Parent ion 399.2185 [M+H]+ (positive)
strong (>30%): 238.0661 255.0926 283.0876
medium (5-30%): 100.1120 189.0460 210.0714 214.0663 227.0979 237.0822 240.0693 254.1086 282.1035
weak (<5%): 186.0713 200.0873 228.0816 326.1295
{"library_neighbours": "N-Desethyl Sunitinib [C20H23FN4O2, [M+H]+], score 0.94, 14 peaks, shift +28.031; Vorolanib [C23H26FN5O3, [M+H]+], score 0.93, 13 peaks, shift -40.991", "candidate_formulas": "C22H35FOS2 (-0.3 ppm), C22H27FN4O2 (-1.5 ppm), C13H30N6O8 (-3.2 ppm); 35 CHNOPSFCl formulas within 5 ppm", "formula": "C22H27FN4O2", "fragments": "283.0876 C16H12FN2O2+, 255.0926 C15H12FN2O+, 238.0661 C15H9FNO+", "smiles": "C(C)N(CC)CCNC(=O)c1c(C)[nH]c(C=C2C(=O)Nc3ccc(F)cc32)c1C", "name": "Sunitinib", "instrument": "Orbitrap ID-X", "collision_energy": "NCE 60%"}
